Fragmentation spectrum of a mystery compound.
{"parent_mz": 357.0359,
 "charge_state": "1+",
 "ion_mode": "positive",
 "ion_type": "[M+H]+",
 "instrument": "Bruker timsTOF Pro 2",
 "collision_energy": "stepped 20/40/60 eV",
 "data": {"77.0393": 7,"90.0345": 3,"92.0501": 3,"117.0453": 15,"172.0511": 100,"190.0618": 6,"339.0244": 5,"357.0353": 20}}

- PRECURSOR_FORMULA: C16H14BrN4O+
- formula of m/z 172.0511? C9H6N3O+
- Which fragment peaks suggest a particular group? 77.0393 = phenyl
- Best-fit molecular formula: C16H13BrN4O
- What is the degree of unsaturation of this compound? 12
- What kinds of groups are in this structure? amide; benzene ring; aryl bromide
- Please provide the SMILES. Cc1ccc(NC(=O)c2ncn(-c3ccccc3)n2)c(Br)c1
